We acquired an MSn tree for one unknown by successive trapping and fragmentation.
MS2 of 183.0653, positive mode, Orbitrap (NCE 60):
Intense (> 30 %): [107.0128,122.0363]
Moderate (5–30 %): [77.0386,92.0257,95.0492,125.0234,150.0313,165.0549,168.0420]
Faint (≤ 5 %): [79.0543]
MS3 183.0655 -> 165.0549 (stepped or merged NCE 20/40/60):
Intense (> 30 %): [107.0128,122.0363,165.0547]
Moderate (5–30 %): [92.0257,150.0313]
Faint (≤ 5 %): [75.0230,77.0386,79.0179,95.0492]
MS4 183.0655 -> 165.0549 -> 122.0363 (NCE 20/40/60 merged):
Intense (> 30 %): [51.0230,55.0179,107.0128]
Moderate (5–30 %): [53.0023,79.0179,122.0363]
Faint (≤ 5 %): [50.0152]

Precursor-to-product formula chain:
C9H11O4+ -(H2O)-> C9H9O3+ -(C2H3O)-> C7H6O2+
Question: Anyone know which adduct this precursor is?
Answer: [M+H]+
Question: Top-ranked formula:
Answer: C9H10O4
Question: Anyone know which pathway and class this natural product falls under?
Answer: Shikimates and Phenylpropanoids; Phenolic acids (C6-C1)
Question: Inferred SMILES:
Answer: COc1cccc(OC)c1C(=O)O
Question: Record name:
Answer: 2,6-DIMETHOXYBENZOIC ACID
